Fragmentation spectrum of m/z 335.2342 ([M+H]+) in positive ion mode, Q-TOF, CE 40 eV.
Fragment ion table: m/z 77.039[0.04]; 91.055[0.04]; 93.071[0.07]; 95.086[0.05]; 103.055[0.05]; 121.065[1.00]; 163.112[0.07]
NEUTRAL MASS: 334.2256
PRECURSOR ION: C19H31N2O3+
FORMULA: C19H30N2O3
GROUPS: alcohol, urea, benzene ring
SMILES: CC(C)Oc1ccc(CCNC(=O)NC2CCC(CO)CC2)cc1
